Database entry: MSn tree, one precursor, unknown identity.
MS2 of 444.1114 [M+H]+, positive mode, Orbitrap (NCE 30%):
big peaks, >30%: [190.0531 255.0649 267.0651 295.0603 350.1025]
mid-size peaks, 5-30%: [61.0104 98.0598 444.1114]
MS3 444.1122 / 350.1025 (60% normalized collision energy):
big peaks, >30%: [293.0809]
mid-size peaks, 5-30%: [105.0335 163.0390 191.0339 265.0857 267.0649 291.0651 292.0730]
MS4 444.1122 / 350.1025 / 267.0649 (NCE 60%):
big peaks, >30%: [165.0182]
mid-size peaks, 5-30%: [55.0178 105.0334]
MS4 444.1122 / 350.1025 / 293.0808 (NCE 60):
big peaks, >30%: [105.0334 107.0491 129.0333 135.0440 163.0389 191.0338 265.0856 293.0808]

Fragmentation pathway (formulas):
C22H22NO7S+, minus C2H6O2S gives C20H16NO5+, minus C4H5NO gives C16H11O4+
C22H22NO7S+, minus C2H6O2S gives C20H16NO5+, minus C2H3NO gives C18H13O4+
Neutral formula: C22H21NO7S. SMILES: Oc1cc(OCC(=O)NC(CCSC)C(=O)O)cc2oc(-c3ccccc3)cc(=O)c12.
